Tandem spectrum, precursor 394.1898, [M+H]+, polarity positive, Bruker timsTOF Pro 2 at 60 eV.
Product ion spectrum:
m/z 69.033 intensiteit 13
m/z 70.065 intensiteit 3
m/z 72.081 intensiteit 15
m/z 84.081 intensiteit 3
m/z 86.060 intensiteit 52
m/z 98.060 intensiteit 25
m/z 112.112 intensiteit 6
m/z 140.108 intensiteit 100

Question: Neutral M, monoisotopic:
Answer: 393.1819
Question: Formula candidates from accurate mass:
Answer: C20H28ClN3O3 (+1.5 ppm), C14H26F2N7O2P (-7.2 ppm), C17H30Cl2FN5 (-9.4 ppm); 82 CHNOPSFCl formulas within 10 ppm
Question: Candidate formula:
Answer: C20H28ClN3O3
Question: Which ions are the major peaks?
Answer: 140.108 C8H14NO+, 98.060 C5H8NO+, 86.060 C4H8NO+, 72.081 C4H10N+, 69.033 C4H5O+
Question: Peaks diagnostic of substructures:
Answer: 72.081 = valine immonium; 70.065 = pyrrolinium (proline/pyrrolidine immonium)
Question: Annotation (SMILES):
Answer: CCN(CC)C(=O)c1ccc(NC(=O)C(C(C)C)N2CCCC2=O)cc1Cl
